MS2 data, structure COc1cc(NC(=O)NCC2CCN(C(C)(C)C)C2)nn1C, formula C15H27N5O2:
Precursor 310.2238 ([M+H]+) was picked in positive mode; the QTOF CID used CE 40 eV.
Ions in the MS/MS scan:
<moz>84.081 101.108 113.059 127.087 128.083 139.038 154.062 157.171 183.150</moz>
<intensity>5 10 3 14 16 6 100 2 3</intensity>
Collision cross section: 177.4
